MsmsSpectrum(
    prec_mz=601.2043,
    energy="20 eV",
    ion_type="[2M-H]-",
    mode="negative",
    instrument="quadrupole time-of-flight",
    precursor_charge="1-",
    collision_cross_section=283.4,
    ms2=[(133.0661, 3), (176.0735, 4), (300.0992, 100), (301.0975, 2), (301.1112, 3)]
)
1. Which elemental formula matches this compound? C15H15N3O4
2. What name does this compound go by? 2-[3-(3,4-dihydro-2H-1-benzopyran-3-amido)-1H-pyrazol-1-yl]acetic acid
3. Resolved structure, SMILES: O=C(O)Cn1ccc(NC(=O)C2COc3ccccc3C2)n1
